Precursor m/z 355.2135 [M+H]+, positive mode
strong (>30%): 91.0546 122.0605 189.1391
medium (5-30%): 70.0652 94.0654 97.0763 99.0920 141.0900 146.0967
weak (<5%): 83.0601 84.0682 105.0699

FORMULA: C20H26N4O2
SMILES: COc1ccc(CNC(=O)CN2CCN(Cc3ccccc3)CC2)cn1
INSTRUMENT: Bruker timsTOF Pro 2
COLLISION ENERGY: 40 eV
CCS: 187.4
